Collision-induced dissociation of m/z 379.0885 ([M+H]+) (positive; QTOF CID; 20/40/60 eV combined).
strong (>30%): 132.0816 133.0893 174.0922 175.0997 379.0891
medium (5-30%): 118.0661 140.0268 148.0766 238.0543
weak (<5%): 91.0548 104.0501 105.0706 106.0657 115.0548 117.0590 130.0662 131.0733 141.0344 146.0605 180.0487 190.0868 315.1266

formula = C18H19ClN2O3S
smiles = CC(=O)N1CCCc2cc(S(=O)(=O)Nc3cc(Cl)ccc3C)ccc21
name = 1-acetyl-N-(5-chloro-2-methylphenyl)-1,2,3,4-tetrahydroquinoline-6-sulfonamide
